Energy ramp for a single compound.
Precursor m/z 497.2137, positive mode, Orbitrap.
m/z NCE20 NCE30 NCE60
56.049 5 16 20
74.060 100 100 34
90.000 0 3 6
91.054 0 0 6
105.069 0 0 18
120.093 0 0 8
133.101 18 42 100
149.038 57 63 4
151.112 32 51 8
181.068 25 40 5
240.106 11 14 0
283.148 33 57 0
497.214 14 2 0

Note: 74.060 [C3H8NO+] is the top peak at low CE, replaced by 133.101 [C10H13+] once the energy is high.
ADDUCT: [M+H]+
FRAGMENTS: 240.106 C12H18NO2S+, 181.068 C10H13OS+, 149.038 C4H9N2O2S+, 133.101 C10H13+, 74.060 C3H8NO+, 56.049 C3H6N+
FORMULA: C24H36N2O5S2
SMILES: Cc1cc(C)c(C)c(S(=O)(=O)NCCN(CCO)S(=O)(=O)c2c(C)c(C)cc(C)c2C)c1C
